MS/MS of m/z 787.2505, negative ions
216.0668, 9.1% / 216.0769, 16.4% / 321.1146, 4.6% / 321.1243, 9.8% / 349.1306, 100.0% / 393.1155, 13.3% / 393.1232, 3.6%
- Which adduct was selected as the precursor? [2M-H]-
- Based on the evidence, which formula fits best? C20H18N4O5
- Assign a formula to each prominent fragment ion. 349.1306 C19H17N4O3-; 216.0769 C11H10N3O2-
- Putative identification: 2-{[1-(2,3-dihydro-1,4-benzodioxin-6-yl)-5-methyl-1H-1,2,3-triazol-4-yl]formamido}-2-phenylacetic acid
- 2D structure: Cc1c(C(=O)NC(C(=O)O)c2ccccc2)nnn1-c1ccc2c(c1)OCCO2
- Which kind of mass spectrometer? Bruker timsTOF Pro 2
- Collision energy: 40 eV
- Collision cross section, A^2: 241.0
